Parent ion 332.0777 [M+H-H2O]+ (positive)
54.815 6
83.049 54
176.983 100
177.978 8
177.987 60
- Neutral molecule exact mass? 349.0796
- Which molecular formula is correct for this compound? C14H17F2NO5S
- Which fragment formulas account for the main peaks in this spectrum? 176.983 C6H3F2O2S+, 83.049 C5H7O+
- Molecular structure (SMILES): O=C(O)C(CNS(=O)(=O)c1cccc(F)c1F)C1CCOCC1
- Instrument: Bruker timsTOF Pro 2
- CE: 40 eV
- CCS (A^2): 163.9
